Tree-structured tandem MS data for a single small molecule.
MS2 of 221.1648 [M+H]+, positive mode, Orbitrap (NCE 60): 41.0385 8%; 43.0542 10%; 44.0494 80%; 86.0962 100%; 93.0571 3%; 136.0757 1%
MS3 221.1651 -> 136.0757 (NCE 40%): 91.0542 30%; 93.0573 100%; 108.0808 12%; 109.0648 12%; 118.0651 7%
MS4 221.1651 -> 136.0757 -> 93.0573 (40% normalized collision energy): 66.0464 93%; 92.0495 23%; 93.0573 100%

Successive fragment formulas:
C13H21N2O+ -(C5H11N)-> C8H10NO+ -(C2H3O)-> C6H7N+
1. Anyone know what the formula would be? C13H20N2O
2. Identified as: prilocaine
3. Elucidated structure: CCCNC(C)C(=O)Nc1ccccc1C
